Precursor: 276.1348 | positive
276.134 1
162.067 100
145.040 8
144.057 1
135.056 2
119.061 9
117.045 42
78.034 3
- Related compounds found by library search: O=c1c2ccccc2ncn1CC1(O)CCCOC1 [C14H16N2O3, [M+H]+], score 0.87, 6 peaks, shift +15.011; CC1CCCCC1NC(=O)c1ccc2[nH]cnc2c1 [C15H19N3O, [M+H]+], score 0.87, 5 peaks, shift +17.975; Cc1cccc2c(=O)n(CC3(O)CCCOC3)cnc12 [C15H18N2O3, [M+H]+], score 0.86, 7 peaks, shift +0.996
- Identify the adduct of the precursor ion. [M+H]+
- Which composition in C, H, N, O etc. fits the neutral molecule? C14H17N3O3
- Any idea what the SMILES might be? C(C)(C)(CCC(=O)O)NC(=O)c1ccc2nccn2c1
- MS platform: Bruker timsTOF Pro 2
- Collision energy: 40 eV
- Collision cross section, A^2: 166.1
